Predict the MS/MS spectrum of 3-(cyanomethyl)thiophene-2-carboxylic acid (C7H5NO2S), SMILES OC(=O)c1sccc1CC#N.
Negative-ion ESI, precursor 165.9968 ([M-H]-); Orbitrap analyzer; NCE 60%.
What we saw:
49.0079 16
50.0031 95
76.0187 58
90.0343 33
94.9956 45 C5H3S-
120.9985 25 C6H3NS-
122.0064 100 C6H4NS-
